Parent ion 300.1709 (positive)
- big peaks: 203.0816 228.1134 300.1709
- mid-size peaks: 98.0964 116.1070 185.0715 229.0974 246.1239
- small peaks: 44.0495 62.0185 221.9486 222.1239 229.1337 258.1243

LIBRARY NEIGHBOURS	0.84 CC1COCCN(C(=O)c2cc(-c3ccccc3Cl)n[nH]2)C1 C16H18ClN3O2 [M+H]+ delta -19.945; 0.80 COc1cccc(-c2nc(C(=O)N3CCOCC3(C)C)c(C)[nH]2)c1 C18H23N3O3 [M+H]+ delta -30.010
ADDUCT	[M+H]+
FORMULA	C17H21N3O2
FRAGMENTS	246.1239 C13H16N3O2+; 229.0974 C13H13N2O2+; 228.1134 C13H14N3O+; 203.0816 C11H11N2O2+; 185.0715 C11H9N2O+; 116.1070 C6H14NO+; 98.0964 C6H12N+
SMILES	O1CCN(C(=O)c2cc(Cc3ccccc3)[nH]n2)CC1CC
INSTRUMENT	Orbitrap ID-X
COLLISION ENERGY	NCE 20%
